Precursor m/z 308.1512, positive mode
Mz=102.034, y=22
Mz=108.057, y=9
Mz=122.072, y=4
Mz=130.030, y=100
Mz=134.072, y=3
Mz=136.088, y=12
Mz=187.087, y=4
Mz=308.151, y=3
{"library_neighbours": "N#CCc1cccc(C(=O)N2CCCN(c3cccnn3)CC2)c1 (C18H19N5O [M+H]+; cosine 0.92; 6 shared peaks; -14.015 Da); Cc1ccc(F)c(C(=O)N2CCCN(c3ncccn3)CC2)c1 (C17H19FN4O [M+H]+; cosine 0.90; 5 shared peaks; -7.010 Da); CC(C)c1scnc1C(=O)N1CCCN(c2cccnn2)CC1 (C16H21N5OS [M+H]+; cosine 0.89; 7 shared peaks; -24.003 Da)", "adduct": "[M+H]+", "candidate_formulas": "C17H17N5O (+2.0 ppm), C13H22FNO6 (+2.6 ppm), C14H23F2NO2S (+7.1 ppm); 25 CHNOPSFCl formulas within 10 ppm", "formula": "C17H17N5O", "fragments": "136.088 C7H10N3+, 130.030 C8H4NO+, 102.034 C7H4N+", "smiles": "N#Cc1ccc(C(=O)N2CCCN(c3cccnn3)CC2)cc1", "instrument": "Bruker timsTOF Pro 2", "collision_energy": "40 eV", "ccs": "172.7"}
